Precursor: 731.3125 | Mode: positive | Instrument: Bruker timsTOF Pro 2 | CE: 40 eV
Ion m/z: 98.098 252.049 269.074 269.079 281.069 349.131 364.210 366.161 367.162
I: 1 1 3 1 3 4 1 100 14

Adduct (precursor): [2M+H]+
Neutral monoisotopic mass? 365.1522
Molecular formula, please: C16H23N5O3S
Structure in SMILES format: c1cc(S(=O)(=O)NC2CCCC2CN)ccc1OCc1ncnn1C
